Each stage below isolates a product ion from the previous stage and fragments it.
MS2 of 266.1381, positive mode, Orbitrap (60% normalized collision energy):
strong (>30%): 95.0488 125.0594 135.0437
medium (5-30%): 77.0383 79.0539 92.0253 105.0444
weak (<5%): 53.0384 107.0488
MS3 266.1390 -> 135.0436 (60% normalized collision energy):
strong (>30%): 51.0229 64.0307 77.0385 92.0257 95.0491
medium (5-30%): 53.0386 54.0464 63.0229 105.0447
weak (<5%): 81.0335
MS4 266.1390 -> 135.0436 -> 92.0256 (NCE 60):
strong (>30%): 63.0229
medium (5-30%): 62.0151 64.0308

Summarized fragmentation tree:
C14H20NO4+ -(C6H13NO2)-> C8H7O2+ -(C2H3O)-> C6H4O+
Adduct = [M+H]+
Formula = C14H19NO4
Class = Carboxylic acids and derivatives / Amino acids, peptides, and analogues
Name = (2R)-2-[(4-methoxyphenyl)formamido]-4-methylpentanoic acid
Smiles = COc1ccc(C(=O)NC(CC(C)C)C(=O)O)cc1
